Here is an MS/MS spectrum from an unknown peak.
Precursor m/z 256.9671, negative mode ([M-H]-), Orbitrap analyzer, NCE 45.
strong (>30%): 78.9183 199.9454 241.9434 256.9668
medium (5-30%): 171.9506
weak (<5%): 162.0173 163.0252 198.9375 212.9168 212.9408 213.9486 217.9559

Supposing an [M-H]- ion, M works out to 256.9671 + 1.0073 = 257.9744 Da.
Elemental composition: C7H7BrN4O2, -3.3 ppm, RDBE 6.
Reading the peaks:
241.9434 C6H3BrN4O2-, loss of a methyl radical (CH3)
212.9408 C5H2BrN4O-, loss of C2H4O
163.0252 C6H3N4O2-, loss of CH3Br
78.9183 Br-, loss of C7H6N4O2; bromide
Compound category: Imidazopyrimidines / Purines and purine derivatives
The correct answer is 8-Bromotheophylline, C7H7BrN4O2, SMILES Cn1c(=O)c2[nH]c(Br)nc2n(C)c1=O.
